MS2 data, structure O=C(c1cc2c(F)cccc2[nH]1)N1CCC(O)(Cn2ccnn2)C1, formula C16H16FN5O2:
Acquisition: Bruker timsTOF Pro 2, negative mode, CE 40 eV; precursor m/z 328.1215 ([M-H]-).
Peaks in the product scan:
strong (>30%): 134.0415 [C8H5FN-] 245.0732 [C13H10FN2O2-]
medium (5-30%): 189.0461 227.0628 [C13H8FN2O-] 110.0250 [C5H4NO2-] 68.0260 [C2H2N3-] 191.0625 [C10H8FN2O-] 259.0874 148.0575
weak (<5%): 241.0774 [C14H10FN2O-] 217.0770 133.0314
